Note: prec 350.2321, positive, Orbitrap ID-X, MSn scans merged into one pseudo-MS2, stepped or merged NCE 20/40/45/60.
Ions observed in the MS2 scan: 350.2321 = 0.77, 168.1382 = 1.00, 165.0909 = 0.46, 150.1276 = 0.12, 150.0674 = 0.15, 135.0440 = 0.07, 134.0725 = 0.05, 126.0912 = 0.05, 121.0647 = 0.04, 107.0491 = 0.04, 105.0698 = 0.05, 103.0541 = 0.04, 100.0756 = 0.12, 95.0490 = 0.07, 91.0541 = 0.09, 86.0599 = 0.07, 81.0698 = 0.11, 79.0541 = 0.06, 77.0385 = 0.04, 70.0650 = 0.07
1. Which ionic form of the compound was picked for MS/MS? [M+H]+
2. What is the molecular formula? C20H31NO4
3. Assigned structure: COc1ccc(CCOC2CCCCC2N2CCC(O)C2)cc1OC
4. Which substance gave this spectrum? Vernakalant
